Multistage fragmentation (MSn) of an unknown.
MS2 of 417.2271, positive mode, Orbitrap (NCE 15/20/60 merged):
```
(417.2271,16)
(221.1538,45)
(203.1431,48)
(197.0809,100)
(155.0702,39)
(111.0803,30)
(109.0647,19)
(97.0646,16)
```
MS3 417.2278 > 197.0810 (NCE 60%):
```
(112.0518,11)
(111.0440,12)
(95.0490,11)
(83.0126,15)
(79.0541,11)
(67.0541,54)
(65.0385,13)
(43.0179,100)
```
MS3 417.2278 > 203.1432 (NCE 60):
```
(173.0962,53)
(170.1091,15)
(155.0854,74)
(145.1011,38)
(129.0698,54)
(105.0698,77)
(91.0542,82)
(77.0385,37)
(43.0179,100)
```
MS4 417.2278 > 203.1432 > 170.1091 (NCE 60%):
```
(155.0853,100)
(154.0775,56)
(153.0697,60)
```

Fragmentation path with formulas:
C24H33O6+ -(C14H20O2)-> C10H13O4+
C24H33O6+ -(C10H14O5)-> C14H19O+ -(CH5O)-> C13H14+
Determine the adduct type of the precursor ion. [M+H-H2O]+. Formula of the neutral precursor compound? C24H34O7. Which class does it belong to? Lipids and lipid-like molecules > Fatty Acyls > Fatty alcohols. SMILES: COc1c(C)c(C(C)(O)C(O)C(C)=CC(C)=CC2(C)OC(C)C3(C)OC23)oc(=O)c1C. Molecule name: Verrucosidinol.
